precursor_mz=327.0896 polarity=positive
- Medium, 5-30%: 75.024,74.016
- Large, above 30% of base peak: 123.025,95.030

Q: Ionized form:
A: [M+H]+
Q: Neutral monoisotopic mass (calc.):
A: 326.0815
Q: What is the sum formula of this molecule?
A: C16H11FN4O3
Q: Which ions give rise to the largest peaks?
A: 123.025 C7H4FO+, 95.030 C6H4F+
Q: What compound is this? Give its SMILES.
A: O=C(Nc1ccnn1-c1ccc([N+](=O)[O-])cc1)c1ccccc1F
Q: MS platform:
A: Bruker timsTOF Pro 2
Q: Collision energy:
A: 60 eV
Q: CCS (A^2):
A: 174.1
